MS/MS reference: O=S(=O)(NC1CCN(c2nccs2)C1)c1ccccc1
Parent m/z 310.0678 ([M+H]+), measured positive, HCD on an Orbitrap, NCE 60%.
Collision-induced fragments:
abundant (> 30 %):
86.0055 [C3H4NS+] 113.0165 [C4H5N2S+] 114.0244 [C4H6N2S+] 153.0480 [C7H9N2S+]
less abundant (5–30 %):
56.0492 [C3H6N+] 68.0491 [C4H6N+] 95.0488 125.0166 [C5H5N2S+] 126.0244 [C5H6N2S+] 129.0115 [C4H5N2OS+] 137.0167 [C6H5N2S+] 138.0244 [C6H6N2S+]
